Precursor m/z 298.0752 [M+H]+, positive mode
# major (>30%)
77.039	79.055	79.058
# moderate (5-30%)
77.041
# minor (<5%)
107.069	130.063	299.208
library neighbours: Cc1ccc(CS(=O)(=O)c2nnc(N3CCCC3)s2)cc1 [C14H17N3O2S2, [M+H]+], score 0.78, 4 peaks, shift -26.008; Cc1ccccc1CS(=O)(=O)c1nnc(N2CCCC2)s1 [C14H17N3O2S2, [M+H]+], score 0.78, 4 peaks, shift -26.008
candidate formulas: C15H17Cl2NO (-2.7 ppm), C13H15NO5S (+2.8 ppm), C10H19NO5S2 (-8.6 ppm), C9H9ClFN9 (+8.7 ppm); 43 CHNOPSFCl formulas within 10 ppm
formula: C13H15NO5S
precursor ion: C13H16NO5S+
diagnostic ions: 77.039 = phenyl
smiles: c1cc(S(=O)(=O)NC2CC3CCC2O3)ccc1C(=O)O
instrument: Bruker timsTOF Pro 2
collision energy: 60 eV
ccs: 166.1
